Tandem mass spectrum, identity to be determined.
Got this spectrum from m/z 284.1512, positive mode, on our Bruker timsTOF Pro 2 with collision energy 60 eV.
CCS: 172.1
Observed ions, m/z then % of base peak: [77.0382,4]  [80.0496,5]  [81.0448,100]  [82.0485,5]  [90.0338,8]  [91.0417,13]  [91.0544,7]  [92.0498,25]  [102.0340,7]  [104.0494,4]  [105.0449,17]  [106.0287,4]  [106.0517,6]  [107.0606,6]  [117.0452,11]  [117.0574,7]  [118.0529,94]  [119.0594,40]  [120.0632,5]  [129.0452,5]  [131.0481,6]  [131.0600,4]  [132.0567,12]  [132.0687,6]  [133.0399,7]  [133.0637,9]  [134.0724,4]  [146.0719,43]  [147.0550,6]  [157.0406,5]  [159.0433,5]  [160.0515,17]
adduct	[M+H]+
formula	C15H17N5O
smiles	CC(C)n1cc2cc(NC(=O)Cn3cccn3)ccc2n1
